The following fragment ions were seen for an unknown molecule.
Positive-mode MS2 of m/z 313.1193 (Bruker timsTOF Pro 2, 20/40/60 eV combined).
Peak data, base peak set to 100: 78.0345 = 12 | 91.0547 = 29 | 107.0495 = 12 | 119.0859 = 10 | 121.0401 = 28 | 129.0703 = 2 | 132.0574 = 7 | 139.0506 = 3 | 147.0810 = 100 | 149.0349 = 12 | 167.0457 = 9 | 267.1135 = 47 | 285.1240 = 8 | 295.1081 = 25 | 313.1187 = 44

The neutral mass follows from [M+H]+ as 313.1193 - 1.0073 = 312.1120 Da.
Only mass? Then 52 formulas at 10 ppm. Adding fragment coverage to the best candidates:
C8H18FN6O4P +2.9 ppm, 84%
C17H16N2O4 +3.3 ppm, 100%
C12H17ClN6O2 +6.0 ppm, 82%
Fragment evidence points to C17H16N2O4; deviation +3.3 ppm, 11 rings plus double bonds.
Annotated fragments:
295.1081 C17H15N2O3+, loss of water (H2O)
267.1135 C16H15N2O2+, loss of formic acid (or H2O + CO) (CH2O2)
149.0349 C7H5N2O2+, loss of C10H12O2
147.0810 C10H11O+, loss of C7H6N2O3
121.0401 C6H5N2O+, loss of C11H12O3
107.0495 C7H7O+, loss of C10H10N2O3
91.0547 C7H7+, loss of C10H10N2O4; benzyl/tropylium
Give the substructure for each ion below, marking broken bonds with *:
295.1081 *C(=O)c1ccc(C(=O)NC2CCCOc3ccccc32)cn1
267.1135 *c1ccc(C(=O)NC2CCCOc3ccccc32)cn1
149.0349 *NC(=O)c1ccc(C(*)=O)nc1
147.0810 *C1CCCOc2ccccc21
Spectrum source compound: O=C(NC1CCCOc2ccccc21)c1ccc(C(=O)O)nc1, C17H16N2O4.
Stereochemistry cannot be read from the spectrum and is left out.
